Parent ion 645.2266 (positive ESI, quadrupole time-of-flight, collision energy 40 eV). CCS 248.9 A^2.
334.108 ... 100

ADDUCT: [2M+Na]+
FORMULA: C16H14FN5O
FRAGMENTS: 334.108 C16H14FN5NaO+
